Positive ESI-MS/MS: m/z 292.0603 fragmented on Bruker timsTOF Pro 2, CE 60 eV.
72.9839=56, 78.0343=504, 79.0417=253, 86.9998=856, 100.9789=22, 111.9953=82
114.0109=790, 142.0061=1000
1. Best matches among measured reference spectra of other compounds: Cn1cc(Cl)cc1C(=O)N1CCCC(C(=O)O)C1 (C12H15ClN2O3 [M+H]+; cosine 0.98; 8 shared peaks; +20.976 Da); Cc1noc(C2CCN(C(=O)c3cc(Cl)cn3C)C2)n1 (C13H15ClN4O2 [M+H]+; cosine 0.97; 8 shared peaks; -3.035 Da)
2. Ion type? [M+H]+
3. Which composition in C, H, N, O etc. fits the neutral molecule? C12H10ClN5O2
4. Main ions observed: 142.0061 C6H5ClNO+; 114.0109 C5H5ClN+; 78.0343 C5H4N+
5. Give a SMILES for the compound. Cn1cc(Cl)cc1C(=O)Nc1nnc(-c2ccco2)[nH]1
